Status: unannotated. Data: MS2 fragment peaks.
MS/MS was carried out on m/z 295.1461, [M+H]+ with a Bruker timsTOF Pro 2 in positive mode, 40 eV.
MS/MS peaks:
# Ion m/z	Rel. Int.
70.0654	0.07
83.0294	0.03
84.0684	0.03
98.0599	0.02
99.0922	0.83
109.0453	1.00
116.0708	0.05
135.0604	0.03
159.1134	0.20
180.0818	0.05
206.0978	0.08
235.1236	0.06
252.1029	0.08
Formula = C15H19FN2O3
Smiles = O=C(O)CCN1CCN(C(=O)Cc2ccccc2F)CC1
